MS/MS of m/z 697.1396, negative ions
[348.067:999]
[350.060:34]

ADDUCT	[2M-H]-
NEUTRAL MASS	349.0730
FORMULA	C18H12ClN5O
INSTRUMENT	Bruker timsTOF Pro 2
COLLISION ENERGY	20 eV
CCS	241.9
